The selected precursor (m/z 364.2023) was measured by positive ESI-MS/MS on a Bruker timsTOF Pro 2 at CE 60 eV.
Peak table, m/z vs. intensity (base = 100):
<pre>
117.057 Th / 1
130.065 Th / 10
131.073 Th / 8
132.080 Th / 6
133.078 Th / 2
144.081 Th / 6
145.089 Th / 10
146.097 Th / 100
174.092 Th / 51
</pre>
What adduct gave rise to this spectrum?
[M+H]+
Possible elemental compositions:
C22H25N3O2 (+1.0 ppm), C12H26FN9OS (-4.1 ppm), C14H29F4N3OS (-4.7 ppm), C11H25N9O5 (-7.8 ppm), C19H26F5N (-9.7 ppm); 42 CHNOPSFCl formulas within 10 ppm
Formula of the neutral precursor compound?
C22H25N3O2
Detected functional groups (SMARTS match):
lactam; aniline nitrogen; benzene ring
Molecular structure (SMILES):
CN1C(=O)CCc2cc(CNc3cccc(N4CCCCC4=O)c3)ccc21
Compound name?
1-methyl-6-({[3-(2-oxopiperidin-1-yl)phenyl]amino}methyl)-1,2,3,4-tetrahydroquinolin-2-one
